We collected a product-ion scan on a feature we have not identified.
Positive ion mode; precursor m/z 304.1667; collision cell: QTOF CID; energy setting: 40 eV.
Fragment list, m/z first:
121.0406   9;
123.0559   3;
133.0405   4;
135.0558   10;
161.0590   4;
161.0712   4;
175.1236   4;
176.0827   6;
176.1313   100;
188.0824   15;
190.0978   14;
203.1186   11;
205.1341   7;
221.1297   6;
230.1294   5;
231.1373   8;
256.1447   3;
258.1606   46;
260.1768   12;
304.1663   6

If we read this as [M+H]+, the neutral should be 304.1667 - 1.0073 = 303.1594 Da.
Against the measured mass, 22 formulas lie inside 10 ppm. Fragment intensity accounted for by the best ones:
C16H21N3O3 +3.7 ppm, 100%
C14H18FN7 -4.4 ppm, 74%
C10H22N7O2P +7.1 ppm, 84%
C11H19F2N7O -8.2 ppm, 77%
C9H18FN9O2 +8.8 ppm, 95%
best_formula=C16H21N3O3 ppm_error=+3.7 rdbe=8
Taking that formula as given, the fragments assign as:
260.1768 C15H22N3O+, loss of carbon dioxide (CO2)
258.1606 C15H20N3O+, loss of formic acid (or H2O + CO) (CH2O2)
203.1186 C12H15N2O+, loss of C4H7NO2
190.0978 C10H12N3O+, loss of C6H10O2
188.0824 C10H10N3O+, loss of C6H12O2
176.1313 C11H16N2+, loss of C5H6NO3
135.0558 C7H7N2O+, loss of C9H15NO2
Everything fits O=C(NC1(C(=O)O)CC1)c1ccc(N2CCCCCC2)nc1, a C16H21N3O3 molecule.
